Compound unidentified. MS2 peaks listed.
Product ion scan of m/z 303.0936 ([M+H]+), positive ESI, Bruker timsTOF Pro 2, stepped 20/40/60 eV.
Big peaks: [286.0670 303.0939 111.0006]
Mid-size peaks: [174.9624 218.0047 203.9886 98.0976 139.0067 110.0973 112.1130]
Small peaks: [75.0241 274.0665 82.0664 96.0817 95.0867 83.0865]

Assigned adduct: [M+H]+. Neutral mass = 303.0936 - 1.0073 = 302.0863 Da.
At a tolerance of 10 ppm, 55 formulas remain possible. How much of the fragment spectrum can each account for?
C13H19ClN2O2S +2.5 ppm, 100%
C11H18N4O2S2 -2.6 ppm, 97%
C12H19N2O3PS +3.1 ppm, 100%
C11H15FN4O3S +4.7 ppm, 100%
Fragment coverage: C13H19ClN2O2S equals C12H19N2O3PS. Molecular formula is C13H19ClN2O2S (+2.5 ppm, RDBE 5).
Which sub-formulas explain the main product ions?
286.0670 C13H17ClNO2S+, loss of ammonia (H3N)
218.0047 C8H9ClNO2S+, loss of C5H11N
203.9886 C7H7ClNO2S+, loss of C6H13N
174.9624 C6H4ClO2S+, loss of C7H16N2
112.1130 C7H14N+, loss of C6H6ClNO2S
110.0973 C7H12N+, loss of C6H8ClNO2S
98.0976 C6H12N+, loss of C7H8ClNO2S
Substructures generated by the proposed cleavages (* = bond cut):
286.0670 *CC1C(C)CCCN1S(=O)(=O)c1ccccc1Cl
218.0047 *CCN(*)S(=O)(=O)c1ccccc1Cl
203.9886 *CN(*)S(=O)(=O)c1ccccc1Cl
174.9624 *S(=O)(=O)c1ccccc1Cl
Spectrum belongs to 1-[1-(2-chlorobenzenesulfonyl)-3-methylpiperidin-2-yl]methanamine (C13H19ClN2O2S); structure given as CC1CCCN(S(=O)(=O)c2ccccc2Cl)C1CN.
